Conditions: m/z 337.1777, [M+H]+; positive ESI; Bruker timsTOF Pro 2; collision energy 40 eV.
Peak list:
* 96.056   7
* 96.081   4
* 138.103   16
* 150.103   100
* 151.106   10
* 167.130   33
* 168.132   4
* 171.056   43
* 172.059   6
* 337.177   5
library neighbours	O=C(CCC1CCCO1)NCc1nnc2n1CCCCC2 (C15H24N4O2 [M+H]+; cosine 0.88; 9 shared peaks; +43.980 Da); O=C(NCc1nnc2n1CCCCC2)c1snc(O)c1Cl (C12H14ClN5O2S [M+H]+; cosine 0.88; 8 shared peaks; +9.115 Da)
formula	C18H20N6O
fragments	171.056 C10H7N2O+; 167.130 C8H15N4+; 150.103 C8H12N3+
rdbe	12
smiles	O=C(NCc1nnc2n1CCCCC2)c1cc(-c2ccccc2)[nH]n1
